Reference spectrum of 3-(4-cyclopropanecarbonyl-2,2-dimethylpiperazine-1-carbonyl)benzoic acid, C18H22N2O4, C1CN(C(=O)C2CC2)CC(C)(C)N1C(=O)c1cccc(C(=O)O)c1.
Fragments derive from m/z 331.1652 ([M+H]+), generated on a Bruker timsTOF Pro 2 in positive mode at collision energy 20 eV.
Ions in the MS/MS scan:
331.166 699 | 263.140 1000 | 245.129 574 | 192.066 749 | 191.082 104 | 166.124 147 | 140.107 179 | 98.097 70
